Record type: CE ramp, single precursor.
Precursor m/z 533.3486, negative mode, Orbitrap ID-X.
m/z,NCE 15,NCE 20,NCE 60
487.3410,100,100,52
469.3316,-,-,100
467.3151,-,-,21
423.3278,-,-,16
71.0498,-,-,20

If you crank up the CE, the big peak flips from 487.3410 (C30H47O5-) to 469.3316 (C30H45O4-).
Question: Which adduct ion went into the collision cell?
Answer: [M+HCOO]-
Question: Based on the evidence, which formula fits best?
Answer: C30H48O5
Question: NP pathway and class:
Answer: Terpenoids; Triterpenoids; Ursane and Taraxastane triterpenoids
Question: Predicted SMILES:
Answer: CC1CCC2(C(=O)O)CCC3(C)C(=CCC4C5(C)CC(O)C(O)C(C)(C)C5CCC43C)C2C1(C)O
Question: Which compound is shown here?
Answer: Tormentic acid
Question: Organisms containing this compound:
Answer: Eriobotrya japonica, Musanga cecropioides, Perilla frutescens, Sanguisorba officinalis, among others
